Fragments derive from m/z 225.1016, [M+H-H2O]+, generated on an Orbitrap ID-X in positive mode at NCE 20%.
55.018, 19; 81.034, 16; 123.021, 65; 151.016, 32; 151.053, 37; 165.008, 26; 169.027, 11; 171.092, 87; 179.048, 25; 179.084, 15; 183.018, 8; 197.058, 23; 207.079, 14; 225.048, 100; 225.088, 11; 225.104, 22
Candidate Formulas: C11H18ClF3 (-0.1 ppm), C14H14N2O2 (-2.6 ppm), C9H14F4N2O (+2.7 ppm), C7H11FN8O (+3.7 ppm); 7 CHNOPSFCl formulas within 5 ppm
Formula: C14H14N2O2
Smiles: O=C(O)C1CCC1n1cc(-c2ccccc2)cn1
